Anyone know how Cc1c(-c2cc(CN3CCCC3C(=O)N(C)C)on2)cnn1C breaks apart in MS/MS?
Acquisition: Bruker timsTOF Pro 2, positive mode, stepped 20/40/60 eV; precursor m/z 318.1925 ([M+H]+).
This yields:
STRONG [>30%] at m/z 245.141 [C13H17N4O+].
MEDIUM [5-30%] at m/z 217.145 [C12H17N4+] / 318.193 [C16H24N5O2+] / 148.087 [C8H10N3+] / 106.065 [C7H8N+] / 82.065 [C5H8N+] / 122.072 [C6H8N3+].
WEAK [<5%] at m/z 176.082 [C9H10N3O+] / 134.071 [C7H8N3+] / 155.119 [C8H15N2O+] / 188.119 / 96.081 [C6H10N+] / 152.072.
